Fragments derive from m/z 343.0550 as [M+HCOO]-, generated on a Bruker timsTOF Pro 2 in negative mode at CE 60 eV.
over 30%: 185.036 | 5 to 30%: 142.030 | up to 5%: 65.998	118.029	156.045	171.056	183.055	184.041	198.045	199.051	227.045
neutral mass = 298.0565
precursor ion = C14H10F3N2O5-
fragments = 199.051 C11H7N2O2-; 185.036 C10H5N2O2-
formula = C13H9F3N2O3
rdbe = 9
groups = alcohol, benzene ring, furan, pyrimidine, trifluoromethyl
smiles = O=c1c2oc3ccccc3c2ncn1CC(O)C(F)(F)F
